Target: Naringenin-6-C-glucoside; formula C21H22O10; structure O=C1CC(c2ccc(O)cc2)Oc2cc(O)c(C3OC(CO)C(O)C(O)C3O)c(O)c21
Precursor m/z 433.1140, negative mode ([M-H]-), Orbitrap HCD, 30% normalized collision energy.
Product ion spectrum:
193.0135/9 | 223.0237/2 | 271.0597/7 | 313.0701/100 | 343.0800/26
